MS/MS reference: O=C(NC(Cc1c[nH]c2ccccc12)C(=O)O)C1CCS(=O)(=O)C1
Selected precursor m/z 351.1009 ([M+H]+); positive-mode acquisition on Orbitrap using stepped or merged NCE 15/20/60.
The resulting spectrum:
55.0540 18 C4H7+
85.0103 11
115.0539 6 C9H7+
118.0648 9 C8H8N+
129.0001 15 C5H5O2S+
130.0650 36 C9H8N+
132.0805 27 C9H10N+
142.0649 11 C10H8N+
146.0597 6
158.0836 22 C10H10N2+
159.0914 29 C10H11N2+
160.0755 6 C10H10NO+
170.0598 13 C11H8NO+
188.0705 13 C11H10NO2+
305.0960 100 C15H17N2O3S+
333.0907 16 C16H17N2O4S+
